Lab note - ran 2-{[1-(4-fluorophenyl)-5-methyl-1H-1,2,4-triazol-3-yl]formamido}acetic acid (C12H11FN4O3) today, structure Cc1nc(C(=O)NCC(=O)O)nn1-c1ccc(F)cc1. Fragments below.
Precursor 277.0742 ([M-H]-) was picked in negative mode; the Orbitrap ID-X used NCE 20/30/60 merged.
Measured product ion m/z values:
277.073(100) C12H10FN4O3-;176.063(71) C9H7FN3-;41.014(19);100.004(9) C3H2NO3-;135.036(6);110.040(6);65.014(4) C3HN2-;41.998(4) CNO-
